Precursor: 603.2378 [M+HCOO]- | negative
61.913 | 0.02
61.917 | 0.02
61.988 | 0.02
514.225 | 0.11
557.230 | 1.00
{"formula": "C30H31FN6O4", "fragments": "557.230 C30H30FN6O4-, 514.225 C29H29FN5O3-", "smiles": "COc1c(C)cc(NC(=O)c2nn(Cc3ccc(F)cc3)c3c2CN(C(=O)c2ccc[nH]2)CC3(C)C(N)=O)cc1C", "instrument": "Orbitrap ID-X", "collision_energy": "NCE 15"}
